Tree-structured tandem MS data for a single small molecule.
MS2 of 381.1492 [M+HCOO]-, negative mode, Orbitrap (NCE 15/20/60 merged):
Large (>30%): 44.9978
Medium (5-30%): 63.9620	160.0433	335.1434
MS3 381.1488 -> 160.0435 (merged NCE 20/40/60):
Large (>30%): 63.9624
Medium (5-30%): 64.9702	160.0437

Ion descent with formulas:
C18H25N2O5S- -(C12H15NO3)-> C6H10NO2S-
1. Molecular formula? C17H24N2O3S
2. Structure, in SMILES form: CC(C)c1ccccc1CNC(=O)N1CC2CCS(=O)(=O)C2C1
